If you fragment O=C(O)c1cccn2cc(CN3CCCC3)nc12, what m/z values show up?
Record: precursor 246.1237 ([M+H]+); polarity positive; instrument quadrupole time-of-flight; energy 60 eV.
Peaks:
76.019; 7 / 77.039; 54 / 78.035; 42 / 84.081; 39 C5H10N+ / 90.034; 19 / 102.035; 5 C7H4N+ / 103.030; 19 / 104.050; 100 / 105.046; 49 / 117.045; 53 C7H5N2+ / 131.061; 29 C8H7N2+ / 145.040; 25 C8H5N2O+
CCS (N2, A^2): 154.8
